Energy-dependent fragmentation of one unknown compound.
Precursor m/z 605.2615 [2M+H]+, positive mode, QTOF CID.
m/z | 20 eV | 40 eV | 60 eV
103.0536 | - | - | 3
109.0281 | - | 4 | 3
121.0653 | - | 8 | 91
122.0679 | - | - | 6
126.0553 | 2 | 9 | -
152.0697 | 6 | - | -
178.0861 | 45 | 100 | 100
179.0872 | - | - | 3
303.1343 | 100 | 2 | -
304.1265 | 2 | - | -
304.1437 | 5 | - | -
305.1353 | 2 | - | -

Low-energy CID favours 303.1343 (C16H19N2O4+), whereas high-energy CID favours 178.0861 (C10H12NO2+).
{"formula": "C16H18N2O4", "smiles": "Cc1ccc(C(=O)NC(C)c2ccc(OCC(N)=O)cc2)o1"}
